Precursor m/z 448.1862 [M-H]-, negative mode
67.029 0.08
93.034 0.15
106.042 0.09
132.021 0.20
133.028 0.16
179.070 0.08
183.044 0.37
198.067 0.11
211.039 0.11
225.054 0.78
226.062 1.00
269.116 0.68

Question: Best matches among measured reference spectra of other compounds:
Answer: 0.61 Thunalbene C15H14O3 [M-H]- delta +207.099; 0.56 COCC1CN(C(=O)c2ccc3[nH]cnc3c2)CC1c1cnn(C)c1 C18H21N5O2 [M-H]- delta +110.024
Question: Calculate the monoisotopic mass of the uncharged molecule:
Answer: 449.1951
Question: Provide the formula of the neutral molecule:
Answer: C25H27N3O5
Question: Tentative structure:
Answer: CCCOc1ccc(C(O)=C2C(=O)C(=O)N(CCCn3ccnc3)C2c2ccc(C)o2)cc1
Question: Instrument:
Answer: Orbitrap ID-X
Question: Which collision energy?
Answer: 45% (normalized)
